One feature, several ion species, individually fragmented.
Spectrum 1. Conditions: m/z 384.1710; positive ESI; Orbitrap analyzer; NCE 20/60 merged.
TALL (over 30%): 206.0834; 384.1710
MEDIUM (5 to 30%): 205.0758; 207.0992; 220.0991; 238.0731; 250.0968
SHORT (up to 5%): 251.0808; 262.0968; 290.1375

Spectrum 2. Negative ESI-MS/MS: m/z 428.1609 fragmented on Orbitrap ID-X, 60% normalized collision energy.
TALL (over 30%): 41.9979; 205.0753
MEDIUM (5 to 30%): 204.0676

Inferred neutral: 383.1637 from 384.1710 as [M+H]+; 383.1627 from 428.1609 as [M+HCOO]-
Which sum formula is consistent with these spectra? C24H21N3O2. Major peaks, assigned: from the [M+H]+ precursor, 250.0968 C15H12N3O+, 206.0834 C14H10N2+, 205.0758 C14H9N2+. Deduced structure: O=C(NC(CO)Cc1ccccc1)c1cc(-c2ccncc2)nc2ccccc12.
